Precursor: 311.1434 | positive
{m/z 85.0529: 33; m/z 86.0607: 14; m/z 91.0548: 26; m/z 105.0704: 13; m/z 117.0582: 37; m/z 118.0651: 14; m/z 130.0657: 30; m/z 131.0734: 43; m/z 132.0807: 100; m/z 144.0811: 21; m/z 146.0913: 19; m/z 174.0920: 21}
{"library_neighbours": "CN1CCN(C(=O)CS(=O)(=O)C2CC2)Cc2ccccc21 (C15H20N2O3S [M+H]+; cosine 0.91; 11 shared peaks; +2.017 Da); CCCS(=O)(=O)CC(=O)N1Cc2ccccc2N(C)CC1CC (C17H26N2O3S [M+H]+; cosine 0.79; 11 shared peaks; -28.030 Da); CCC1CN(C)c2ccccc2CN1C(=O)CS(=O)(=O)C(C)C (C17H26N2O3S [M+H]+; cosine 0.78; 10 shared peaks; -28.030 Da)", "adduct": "[M+H]+", "neutral_mass": "310.1351", "candidate_formulas": "C12H20F6O2 (-2.0 ppm), C15H22N2O3S (+3.3 ppm), C12H21ClF2N4O (-3.5 ppm), C17H23ClO3 (+8.2 ppm), C8H19FN8O2S (+8.2 ppm); 37 CHNOPSFCl formulas within 10 ppm", "formula": "C15H22N2O3S", "diagnostic_ions": "91.0548 = benzyl/tropylium", "groups": "amide, sulfone, aniline nitrogen, benzene ring", "smiles": "CC(C)S(=O)(=O)CC(=O)N1CCN(C)c2ccccc2C1", "instrument": "Bruker timsTOF Pro 2", "collision_energy": "60 eV", "ccs": "166.4"}
